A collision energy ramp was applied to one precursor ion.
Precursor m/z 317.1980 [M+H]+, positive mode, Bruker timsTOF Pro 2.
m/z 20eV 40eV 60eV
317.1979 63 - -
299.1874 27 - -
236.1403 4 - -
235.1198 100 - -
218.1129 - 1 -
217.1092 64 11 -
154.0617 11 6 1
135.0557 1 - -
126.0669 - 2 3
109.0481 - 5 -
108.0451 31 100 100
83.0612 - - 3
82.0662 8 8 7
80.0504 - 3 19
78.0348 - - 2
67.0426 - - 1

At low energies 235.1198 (C11H15N4O2+) dominates the spectrum; 108.0451 (C6H6NO+) does so at high energies.
fragments: 299.1874 C17H23N4O+, 235.1198 C11H15N4O2+, 217.1092 C11H13N4O+, 154.0617 C6H8N3O2+, 108.0451 C6H6NO+, 80.0504 C5H6N+
formula: C17H24N4O2
smiles: c1(NC(=O)c2cccn2C)c(C)n(C)n(C2CCCCC2)c1=O
